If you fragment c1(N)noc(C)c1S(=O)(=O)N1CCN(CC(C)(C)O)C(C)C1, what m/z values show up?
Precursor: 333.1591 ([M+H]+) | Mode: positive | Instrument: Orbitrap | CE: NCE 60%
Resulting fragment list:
113.107 45 C6H13N2+
112.112 40 C7H14N+
111.091 100 C6H11N2+
98.096 21 C6H12N+
84.080 25 C5H10N+
70.065 33 C4H8N+
58.065 13 C3H8N+
56.049 13 C3H6N+
